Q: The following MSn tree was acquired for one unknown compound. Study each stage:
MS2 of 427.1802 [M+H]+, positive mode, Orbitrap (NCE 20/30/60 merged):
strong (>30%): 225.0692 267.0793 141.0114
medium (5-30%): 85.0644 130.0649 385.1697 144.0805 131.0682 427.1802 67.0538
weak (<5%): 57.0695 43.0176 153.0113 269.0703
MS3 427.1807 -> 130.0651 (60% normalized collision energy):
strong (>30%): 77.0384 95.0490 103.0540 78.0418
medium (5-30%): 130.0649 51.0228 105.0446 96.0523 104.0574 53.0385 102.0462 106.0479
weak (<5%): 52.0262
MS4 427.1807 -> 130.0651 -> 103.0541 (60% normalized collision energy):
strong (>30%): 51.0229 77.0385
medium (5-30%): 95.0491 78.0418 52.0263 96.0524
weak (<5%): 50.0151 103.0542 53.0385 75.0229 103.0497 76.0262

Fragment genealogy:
C22H27N4O3S+ -(C13H19N3O3S)-> C9H8N+ -(CHN)-> C8H7+
What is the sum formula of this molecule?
C22H26N4O3S
Connectivity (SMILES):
CC(=O)N(CC1CCCO1)c1nc(C)c(C(=O)NCCc2c[nH]c3ccccc23)s1
